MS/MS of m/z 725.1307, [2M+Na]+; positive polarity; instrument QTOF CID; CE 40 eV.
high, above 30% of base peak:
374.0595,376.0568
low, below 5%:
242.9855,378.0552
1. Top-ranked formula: C17H18ClNO3S
2. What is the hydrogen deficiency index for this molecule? 9
3. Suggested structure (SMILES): COc1cc(C)c(Cl)cc1S(=O)(=O)N1CCCc2ccccc21
